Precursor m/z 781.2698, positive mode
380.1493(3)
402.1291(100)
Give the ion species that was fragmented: [2M+Na]+
Suggest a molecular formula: C20H20F3NO3
Instrument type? Bruker timsTOF Pro 2
Collision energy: 20/40/60 eV combined
Collision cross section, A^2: 252.9
